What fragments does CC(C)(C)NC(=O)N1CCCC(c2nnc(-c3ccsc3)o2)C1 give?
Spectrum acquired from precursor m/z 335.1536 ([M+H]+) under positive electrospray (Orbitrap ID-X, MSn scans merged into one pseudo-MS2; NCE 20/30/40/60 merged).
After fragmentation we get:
MEDIUM [5 to 30%]: 335.152 [C16H23N4O2S+]. STRONG [over 30%]: 110.990 123.001 [C5H3N2S+] 150.996 [C6H3N2OS+] 207.059 [C10H11N2OS+] 236.085 [C11H14N3OS+] 262.064 [C12H12N3O2S+] 279.091 [C12H15N4O2S+].
